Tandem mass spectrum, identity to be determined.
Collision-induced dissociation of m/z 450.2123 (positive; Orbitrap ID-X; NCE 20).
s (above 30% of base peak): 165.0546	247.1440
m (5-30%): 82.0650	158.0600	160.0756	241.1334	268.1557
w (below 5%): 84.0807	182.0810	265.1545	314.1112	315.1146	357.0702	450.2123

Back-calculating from [M+H]+, 450.2123 - 1.0073 yields a neutral mass of 449.2050 Da.
5 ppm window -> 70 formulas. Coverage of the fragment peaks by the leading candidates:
C19H27F4N5O3 0.0 ppm, 89%
C18H28N9O3P -0.6 ppm, 100%
C19H28ClN9O2 -0.9 ppm, 99%
C20H31F3N3O3P -1.1 ppm, 93%
C24H27N5O4 -2.9 ppm, 98%
Parsimony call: C24H27N5O4 (-2.9 ppm, RDBE 14) beats C18H28N9O3P, which covers the fragments equally but needs more heteroatom kinds.
Interpretation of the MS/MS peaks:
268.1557 C15H18N5+, loss of C9H10O4
247.1440 C14H19N2O2+, loss of C10H9N3O2
165.0546 C9H9O3+, loss of C15H19N5O
160.0756 C10H10NO+, loss of C14H18N4O3
82.0650 C5H8N+, loss of C19H20N4O4
Structural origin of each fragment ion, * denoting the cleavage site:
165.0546 *C(=O)c1ccc(OC)c(OC)c1
82.0650 *C1CCN(*)CC1
The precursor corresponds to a C24H27N5O4 species with structure COc1ccc(C(=O)NC2CCN(C(=O)c3cn(-c4ccccc4C)nn3)CC2)cc1OC.
